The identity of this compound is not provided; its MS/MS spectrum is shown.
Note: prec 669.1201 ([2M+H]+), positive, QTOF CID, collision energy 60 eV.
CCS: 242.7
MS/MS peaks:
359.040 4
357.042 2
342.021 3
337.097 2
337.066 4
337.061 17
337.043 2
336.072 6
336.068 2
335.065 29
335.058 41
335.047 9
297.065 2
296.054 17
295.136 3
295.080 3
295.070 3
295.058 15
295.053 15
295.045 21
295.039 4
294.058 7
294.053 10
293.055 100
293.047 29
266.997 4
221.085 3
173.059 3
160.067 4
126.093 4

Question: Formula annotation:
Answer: C13H16ClFN2O3S
Question: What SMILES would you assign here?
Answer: CC(=O)N1CCC(CNS(=O)(=O)c2cc(F)cc(Cl)c2)C1
